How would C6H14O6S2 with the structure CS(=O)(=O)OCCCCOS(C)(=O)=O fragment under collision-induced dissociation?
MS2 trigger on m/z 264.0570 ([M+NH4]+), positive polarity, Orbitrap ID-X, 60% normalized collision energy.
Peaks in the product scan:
{"peak_mz": [55.0541,58.0651,61.0104], "I": [100,9,8]}
